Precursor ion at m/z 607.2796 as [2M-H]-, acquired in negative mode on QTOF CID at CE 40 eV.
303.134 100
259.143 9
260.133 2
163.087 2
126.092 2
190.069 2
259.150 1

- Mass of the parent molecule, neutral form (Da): 304.1423
- What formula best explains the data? C16H20N2O4
- Write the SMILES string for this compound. O=C(CN1CCCCCC1=O)NCc1cccc(C(=O)O)c1
